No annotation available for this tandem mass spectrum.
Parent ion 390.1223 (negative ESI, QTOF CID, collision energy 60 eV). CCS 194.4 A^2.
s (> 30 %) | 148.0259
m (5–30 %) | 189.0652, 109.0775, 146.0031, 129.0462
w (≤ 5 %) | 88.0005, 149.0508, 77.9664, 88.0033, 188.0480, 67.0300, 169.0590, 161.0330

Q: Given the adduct [M-H]-, what is the neutral mass? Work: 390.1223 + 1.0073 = 391.1296 Da.
Mass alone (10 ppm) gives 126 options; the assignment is C15H20F3N5O2S, error +1.5 ppm, RDBE 7.
Given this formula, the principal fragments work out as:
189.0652 C8H8F3N2-, loss of C7H11N3O2S
146.0031 C3H4N3O2S-, loss of C12H15F3N2
129.0462 C8H5N2-, loss of C7H14F3N3O2S
109.0775 C6H9N2-, loss of C9H10F3N3O2S
77.9664 NO2S-, loss of C15H19F3N4
Likely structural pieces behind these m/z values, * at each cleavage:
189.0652 *C1CCc2nc(C(F)(F)F)cn2C1
146.0031 *NS(=O)(=O)c1cn(*)cn1
109.0775 *c1cn(C(C)C)cn1
77.9664 *NS(*)(=O)=O
The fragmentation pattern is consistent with CC(C)n1cnc(S(=O)(=O)NCC2CCc3nc(C(F)(F)F)cn3C2)c1, formula C15H20F3N5O2S.
